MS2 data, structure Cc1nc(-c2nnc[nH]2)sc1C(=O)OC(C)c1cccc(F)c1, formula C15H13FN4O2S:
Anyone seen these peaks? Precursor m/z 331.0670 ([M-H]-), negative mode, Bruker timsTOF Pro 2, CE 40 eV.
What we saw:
+++ (>30%) at m/z 93.0212.
++ (5-30%) at m/z 165.0243, 209.0139.
